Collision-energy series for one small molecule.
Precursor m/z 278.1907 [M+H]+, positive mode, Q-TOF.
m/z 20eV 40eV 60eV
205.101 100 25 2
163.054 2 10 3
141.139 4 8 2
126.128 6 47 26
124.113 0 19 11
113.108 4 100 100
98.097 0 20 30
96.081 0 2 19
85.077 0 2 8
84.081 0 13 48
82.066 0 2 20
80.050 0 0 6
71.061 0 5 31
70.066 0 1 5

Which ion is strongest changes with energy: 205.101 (C8H17N2O2S+) at the low end, 113.108 (C6H13N2+) at the high end.
Formula	C12H27N3O2S
Name	diethyl[(1-propylpiperidin-4-yl)sulfamoyl]amine
Smiles	CCCN1CCC(NS(=O)(=O)N(CC)CC)CC1
